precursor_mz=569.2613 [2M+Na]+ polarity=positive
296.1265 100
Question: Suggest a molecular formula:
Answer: C16H19NO3
Question: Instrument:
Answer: Bruker timsTOF Pro 2
Question: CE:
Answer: 40 eV
Question: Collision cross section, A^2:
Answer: 224.3
